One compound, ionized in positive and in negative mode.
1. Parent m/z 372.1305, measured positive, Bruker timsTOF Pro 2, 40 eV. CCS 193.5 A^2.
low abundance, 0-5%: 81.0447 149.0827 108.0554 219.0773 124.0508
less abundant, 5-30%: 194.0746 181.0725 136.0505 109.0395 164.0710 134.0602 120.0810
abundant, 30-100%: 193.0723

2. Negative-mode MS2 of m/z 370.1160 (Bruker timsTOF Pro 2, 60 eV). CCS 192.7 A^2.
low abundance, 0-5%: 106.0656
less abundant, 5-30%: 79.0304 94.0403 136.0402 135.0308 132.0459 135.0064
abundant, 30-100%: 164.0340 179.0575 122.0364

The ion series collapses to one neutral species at 371.1232 from 372.1305 as [M+H]+, 371.1233 from 370.1160 as [M-H]-.
Assigned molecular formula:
C17H17N5O5
What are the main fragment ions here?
from the [M+H]+ precursor, 193.0723 C8H9N4O2+, 181.0725 C7H9N4O2+, 164.0710 C9H10NO2+, 134.0602 C8H8NO+, 120.0810 C8H10N+
2D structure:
Cc1cc(NC(=O)Cn2cnc3c2c(=O)n(C)c(=O)n3C)ccc1C(=O)O
So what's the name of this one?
4-[2-(1,3-dimethyl-2,6-dioxo-2,3,6,7-tetrahydro-1H-purin-7-yl)acetamido]-2-methylbenzoic acid
